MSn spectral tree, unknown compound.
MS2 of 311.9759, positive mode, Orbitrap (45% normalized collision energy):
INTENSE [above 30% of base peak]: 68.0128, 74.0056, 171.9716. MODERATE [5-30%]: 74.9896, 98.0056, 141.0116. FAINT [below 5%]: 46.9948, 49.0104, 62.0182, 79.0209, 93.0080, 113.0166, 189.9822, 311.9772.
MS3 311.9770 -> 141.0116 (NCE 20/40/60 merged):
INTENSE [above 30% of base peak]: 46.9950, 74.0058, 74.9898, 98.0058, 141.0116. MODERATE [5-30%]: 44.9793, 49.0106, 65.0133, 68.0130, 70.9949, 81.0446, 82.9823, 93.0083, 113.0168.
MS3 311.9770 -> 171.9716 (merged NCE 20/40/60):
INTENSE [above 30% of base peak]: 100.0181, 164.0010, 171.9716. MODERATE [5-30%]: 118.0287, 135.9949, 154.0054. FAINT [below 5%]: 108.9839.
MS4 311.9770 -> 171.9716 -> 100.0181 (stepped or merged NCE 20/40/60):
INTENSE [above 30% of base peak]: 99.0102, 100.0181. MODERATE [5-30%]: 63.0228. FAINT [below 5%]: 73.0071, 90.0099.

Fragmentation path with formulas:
C12H8Cl2N3OS+ -(C7H3Cl2N)-> C5H5N2OS+
adduct	[M+H]+
formula	C12H7Cl2N3OS
smiles	[nH]1c(-c2ccc(Cl)cc2Cl)nc(SC)c(C#N)c1=O
